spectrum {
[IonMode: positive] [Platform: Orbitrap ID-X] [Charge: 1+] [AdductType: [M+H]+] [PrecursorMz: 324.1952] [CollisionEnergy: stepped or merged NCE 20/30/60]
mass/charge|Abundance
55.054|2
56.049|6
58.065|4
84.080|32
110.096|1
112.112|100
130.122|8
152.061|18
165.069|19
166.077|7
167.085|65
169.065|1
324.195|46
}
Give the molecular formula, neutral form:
C21H25NO2
Elucidated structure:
CCN1CCCC(OC(=O)C(c2ccccc2)c2ccccc2)C1
Compound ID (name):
piperidolate
